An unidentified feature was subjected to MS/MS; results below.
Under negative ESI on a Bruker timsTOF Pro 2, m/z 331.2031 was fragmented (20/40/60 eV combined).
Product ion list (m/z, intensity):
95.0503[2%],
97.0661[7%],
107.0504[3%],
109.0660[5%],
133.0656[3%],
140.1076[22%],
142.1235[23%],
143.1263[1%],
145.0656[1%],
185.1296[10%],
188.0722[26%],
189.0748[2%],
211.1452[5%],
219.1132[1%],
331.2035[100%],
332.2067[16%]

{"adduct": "[M-H]-", "formula": "C19H28N2O3", "name": "3-[(2-hydroxycyclohexyl)methyl]-3-methyl-1-(8-methyl-3,4-dihydro-2H-1-benzopyran-3-yl)urea", "smiles": "Cc1cccc2c1OCC(NC(=O)N(C)CC1CCCCC1O)C2"}
